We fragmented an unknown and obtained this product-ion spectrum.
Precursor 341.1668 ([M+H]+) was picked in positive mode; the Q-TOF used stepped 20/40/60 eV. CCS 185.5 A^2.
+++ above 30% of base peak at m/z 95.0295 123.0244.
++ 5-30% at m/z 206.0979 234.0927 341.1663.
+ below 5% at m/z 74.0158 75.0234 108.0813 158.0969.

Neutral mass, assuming [M+H]+: 341.1668 - 1.0073 = 340.1595 Da.
Elemental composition C20H21FN2O2 (+2.4 ppm, RDBE 11), picked from 46 formulas within 10 ppm.
Annotated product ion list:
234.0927 C13H13FNO2+, loss of C7H9N
206.0979 C12H13FNO+, loss of C8H9NO
158.0969 C11H12N+, loss of C9H10FNO2
123.0244 C7H4FO+, loss of C13H18N2O
95.0295 C6H4F+, loss of C14H18N2O2
75.0234 C6H3+, loss of C14H19FN2O2
The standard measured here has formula C20H21FN2O2 and structure Cc1cccc(NC(=O)C2CCN(C(=O)c3ccc(F)cc3)CC2)c1.
